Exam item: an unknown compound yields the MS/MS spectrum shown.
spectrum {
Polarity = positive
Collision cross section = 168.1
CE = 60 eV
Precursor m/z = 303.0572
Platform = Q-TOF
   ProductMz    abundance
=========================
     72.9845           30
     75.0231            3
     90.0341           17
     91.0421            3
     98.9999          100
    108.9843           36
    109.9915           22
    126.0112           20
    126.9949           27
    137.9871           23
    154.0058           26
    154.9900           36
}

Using [M+H]+, the arithmetic 303.0572 - 1.0073 gives 302.0499 Da for M.
formula_candidates=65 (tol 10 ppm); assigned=C12H15ClN2O3S; error=+2.4 ppm; rdbe=6
Reading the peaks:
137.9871 C7H3ClO+, loss of C5H13N2O2S
108.9843 C6H2Cl+, loss of C6H14N2O3S
Fragment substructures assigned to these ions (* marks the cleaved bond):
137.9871 *C(=O)c1ccc(*)cc1Cl
108.9843 *c1ccc(*)c(Cl)c1
Best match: C=C(C)CN(C)C(=O)c1ccc(S(N)(=O)=O)cc1Cl [C12H15ClN2O3S]
